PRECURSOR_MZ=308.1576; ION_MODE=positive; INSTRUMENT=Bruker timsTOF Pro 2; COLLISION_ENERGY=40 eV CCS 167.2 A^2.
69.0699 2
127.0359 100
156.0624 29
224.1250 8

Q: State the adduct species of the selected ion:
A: [M+H]+
Q: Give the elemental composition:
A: C16H19F2N3O
Q: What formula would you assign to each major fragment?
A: 224.1250 C13H16F2N+, 156.0624 C8H8F2N+, 127.0359 C7H5F2+
Q: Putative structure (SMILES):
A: Cc1nnc(CN(Cc2cc(F)ccc2F)C2CCCC2)o1
